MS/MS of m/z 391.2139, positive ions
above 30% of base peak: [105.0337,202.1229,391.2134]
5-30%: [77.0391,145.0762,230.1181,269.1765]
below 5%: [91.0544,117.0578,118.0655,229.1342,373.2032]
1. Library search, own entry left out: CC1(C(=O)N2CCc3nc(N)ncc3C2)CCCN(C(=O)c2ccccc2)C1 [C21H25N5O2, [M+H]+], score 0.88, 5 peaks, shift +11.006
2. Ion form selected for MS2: [M+H]+
3. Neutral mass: 390.2056
4. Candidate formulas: C19H34O6S (-2.5 ppm), C23H26N4O2 (+2.7 ppm), C20H30ClF3N2 (+4.3 ppm), C10H28F2N10O2S (-4.9 ppm); 74 CHNOPSFCl formulas within 10 ppm
5. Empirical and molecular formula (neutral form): C23H26N4O2
6. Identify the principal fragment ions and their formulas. 269.1765 C16H21N4+; 230.1181 C14H16NO2+; 229.1342 C14H17N2O+; 202.1229 C13H16NO+; 145.0762 C9H9N2+; 118.0655 C8H8N+; 105.0337 C7H5O+; 77.0391 C6H5+
7. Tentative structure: n1cc2ccc(CCNC(=O)C3(C)CCCN(C(=O)c4ccccc4)C3)cc2[nH]1
8. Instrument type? Bruker timsTOF Pro 2
9. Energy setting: 20/40/60 eV combined
10. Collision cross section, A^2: 187.6
